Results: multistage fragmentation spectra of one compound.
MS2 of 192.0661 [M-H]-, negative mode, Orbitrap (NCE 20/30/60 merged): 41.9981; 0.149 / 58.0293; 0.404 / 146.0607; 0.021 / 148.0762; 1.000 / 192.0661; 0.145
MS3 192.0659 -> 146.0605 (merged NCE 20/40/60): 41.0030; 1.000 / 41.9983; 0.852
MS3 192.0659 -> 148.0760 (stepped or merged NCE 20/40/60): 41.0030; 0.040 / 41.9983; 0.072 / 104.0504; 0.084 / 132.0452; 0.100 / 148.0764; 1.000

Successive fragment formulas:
C10H10NO3- -(CH2O2)-> C9H8NO-
C10H10NO3- -(CO2)-> C9H10NO-
1. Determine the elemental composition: C10H11NO3
2. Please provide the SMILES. C(NC(C)=O)c1ccc(C(=O)O)cc1
3. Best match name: 4-(acetamidomethyl)benzoic acid
